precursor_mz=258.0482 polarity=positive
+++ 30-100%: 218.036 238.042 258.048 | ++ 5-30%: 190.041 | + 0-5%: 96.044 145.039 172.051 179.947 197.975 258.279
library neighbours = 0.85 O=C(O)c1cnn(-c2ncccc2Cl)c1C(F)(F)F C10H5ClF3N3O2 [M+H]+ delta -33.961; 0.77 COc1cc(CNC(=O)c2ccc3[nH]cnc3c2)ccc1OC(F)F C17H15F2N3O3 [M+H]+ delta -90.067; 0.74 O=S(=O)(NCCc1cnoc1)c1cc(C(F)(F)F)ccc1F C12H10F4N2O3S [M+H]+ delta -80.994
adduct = [M+H]+
candidate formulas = C10H6F3N3O2 (-1.1 ppm), C8H11N5OS2 (+1.6 ppm), C6H12ClN3O6 (-2.1 ppm), C5H7ClF3N7 (+2.2 ppm); 14 CHNOPSFCl formulas within 5 ppm
formula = C10H6F3N3O2
neutral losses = FH (hydrogen fluoride) to 238.042
smiles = O=C(O)c1cnn(-c2ccccn2)c1C(F)(F)F
instrument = Orbitrap ID-X
collision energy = NCE 20%
